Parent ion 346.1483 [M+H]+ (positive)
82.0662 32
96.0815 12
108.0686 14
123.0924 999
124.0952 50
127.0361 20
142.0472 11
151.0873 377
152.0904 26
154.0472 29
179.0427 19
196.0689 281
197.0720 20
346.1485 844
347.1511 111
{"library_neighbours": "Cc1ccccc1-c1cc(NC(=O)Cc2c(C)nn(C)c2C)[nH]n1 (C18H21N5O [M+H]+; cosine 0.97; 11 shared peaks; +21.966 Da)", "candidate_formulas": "C17H17F2N5O (+2.6 ppm), C10H25FN5O3PS (+3.0 ppm), C15H23NO8 (-3.9 ppm), C11H28ClN5OS2 (-3.9 ppm), C16H21F2NO5 (+6.5 ppm); 55 CHNOPSFCl formulas within 10 ppm", "formula": "C17H17F2N5O", "fragments": "196.0689 C9H8F2N3+; 151.0873 C8H11N2O+", "groups": "amide; benzene ring; pyrazole; aryl fluoride", "smiles": "Cc1nn(C)c(C)c1CC(=O)Nc1cc(-c2c(F)cccc2F)[nH]n1", "instrument": "Bruker timsTOF Pro 2", "collision_energy": "20/40/60 eV combined", "ccs": "186.5"}
